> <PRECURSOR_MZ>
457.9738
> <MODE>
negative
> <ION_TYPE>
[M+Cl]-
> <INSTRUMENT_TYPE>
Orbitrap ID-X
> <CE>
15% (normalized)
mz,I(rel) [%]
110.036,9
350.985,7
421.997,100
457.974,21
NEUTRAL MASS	423.0057
FORMULA	C17H12Cl3N5O2
FRAGMENTS	421.997 C17H11Cl3N5O2-, 350.985 C17H5Cl2N4O-, 110.036 C4H4N3O-
CLASS	Benzenoids > Benzene and substituted derivatives > Benzophenones
SMILES	NC(=O)c1nnn(Cc2cc(Cl)c(C(=O)c3ccc(Cl)cc3)c(Cl)c2)c1N
NAME	Carboxyamidotriazole
